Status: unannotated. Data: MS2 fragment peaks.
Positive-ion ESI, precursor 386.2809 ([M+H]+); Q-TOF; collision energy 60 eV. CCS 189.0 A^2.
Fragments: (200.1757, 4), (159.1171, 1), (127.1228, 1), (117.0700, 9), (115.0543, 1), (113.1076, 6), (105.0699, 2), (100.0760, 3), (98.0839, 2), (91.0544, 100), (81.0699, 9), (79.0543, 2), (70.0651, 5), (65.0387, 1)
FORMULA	C23H35N3O2
SMILES	CN1CCN(CC2CN(C(=O)C3CCCCC3c3ccccc3)CCO2)CC1
NAME	rac-2-[(4-methylpiperazin-1-yl)methyl]-4-[(1R,2S)-2-phenylcyclohexanecarbonyl]morpholine
